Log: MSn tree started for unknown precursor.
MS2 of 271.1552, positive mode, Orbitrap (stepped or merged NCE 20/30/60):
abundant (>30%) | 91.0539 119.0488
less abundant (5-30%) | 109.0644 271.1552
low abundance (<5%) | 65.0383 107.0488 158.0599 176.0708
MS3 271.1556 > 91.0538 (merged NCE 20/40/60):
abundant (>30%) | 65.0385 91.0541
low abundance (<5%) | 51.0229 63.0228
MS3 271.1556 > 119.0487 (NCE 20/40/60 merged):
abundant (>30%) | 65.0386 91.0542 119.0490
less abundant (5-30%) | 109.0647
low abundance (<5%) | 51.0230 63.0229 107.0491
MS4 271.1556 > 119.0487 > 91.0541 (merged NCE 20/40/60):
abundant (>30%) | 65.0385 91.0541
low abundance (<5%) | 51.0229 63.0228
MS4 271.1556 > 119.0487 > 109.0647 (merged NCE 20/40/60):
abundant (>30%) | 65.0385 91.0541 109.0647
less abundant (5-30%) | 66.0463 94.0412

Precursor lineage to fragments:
C15H19N4O+ -(C8H12N4O)-> C7H7+
C15H19N4O+ -(C7H12N4)-> C8H7O+ -(CO)-> C7H7+
What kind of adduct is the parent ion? [M+H]+
Chemical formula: C15H18N4O
Structure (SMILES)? Cc1nc(C2CCN(C(=O)c3ccccc3C)C2)n[nH]1
